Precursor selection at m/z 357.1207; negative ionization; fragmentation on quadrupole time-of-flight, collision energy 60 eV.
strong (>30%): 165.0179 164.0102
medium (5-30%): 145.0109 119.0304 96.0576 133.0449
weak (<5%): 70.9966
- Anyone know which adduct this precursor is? [M-H]-
- Monoisotopic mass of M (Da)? 358.1264
- Based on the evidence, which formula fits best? C18H19FN4OS
- Anyone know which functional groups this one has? amide, benzene ring, thiophene, aryl fluoride
- Proper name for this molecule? N-{2-ethyl-5H,6H,7H,8H-[1,2,4]triazolo[1,5-a]pyridin-8-yl}-4-fluoro-3-methyl-1-benzothiophene-2-carboxamide
- Compound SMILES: CCc1nc2n(n1)CCCC2NC(=O)c1sc2cccc(F)c2c1C
